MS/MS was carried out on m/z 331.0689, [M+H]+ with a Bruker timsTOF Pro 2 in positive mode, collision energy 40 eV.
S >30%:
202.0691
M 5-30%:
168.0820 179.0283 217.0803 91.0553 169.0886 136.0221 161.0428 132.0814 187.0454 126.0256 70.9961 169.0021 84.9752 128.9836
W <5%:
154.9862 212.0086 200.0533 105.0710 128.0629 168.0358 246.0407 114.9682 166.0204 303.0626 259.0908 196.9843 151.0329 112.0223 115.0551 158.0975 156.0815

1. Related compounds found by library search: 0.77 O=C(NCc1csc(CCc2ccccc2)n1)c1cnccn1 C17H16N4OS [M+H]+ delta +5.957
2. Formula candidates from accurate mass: C15H14N4OS2 (+2.2 ppm), C12H12F2N4O3S (+5.5 ppm), C9H8F2N8O4 (-6.2 ppm), C19H16ClFS (-8.8 ppm); 98 CHNOPSFCl formulas within 10 ppm
3. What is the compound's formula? C15H14N4OS2
4. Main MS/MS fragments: 217.0803 C12H13N2S+; 202.0691 C12H12NS+; 91.0553 C7H7+
5. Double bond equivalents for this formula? 11
6. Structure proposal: O=C(NCc1csc(CCc2ccccc2)n1)c1csnn1
